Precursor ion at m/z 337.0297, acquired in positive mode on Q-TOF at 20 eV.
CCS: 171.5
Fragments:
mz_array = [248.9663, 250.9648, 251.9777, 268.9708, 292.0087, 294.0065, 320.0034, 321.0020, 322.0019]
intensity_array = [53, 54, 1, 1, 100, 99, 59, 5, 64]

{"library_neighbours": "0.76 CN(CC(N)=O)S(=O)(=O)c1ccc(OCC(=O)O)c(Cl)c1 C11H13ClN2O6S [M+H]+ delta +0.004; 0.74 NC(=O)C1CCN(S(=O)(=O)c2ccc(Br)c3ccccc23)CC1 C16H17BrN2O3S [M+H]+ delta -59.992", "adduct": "[M+H]+", "formula": "C13H13BrN4O2", "fragments": "321.0020 C12H10BrN4O2+; 320.0034 C13H11BrN3O2+; 292.0087 C12H11BrN3O+; 248.9663 C10H6BrN2O+", "smiles": "CN(CC(N)=O)C(=O)c1cn(-c2ccc(Br)cc2)cn1"}
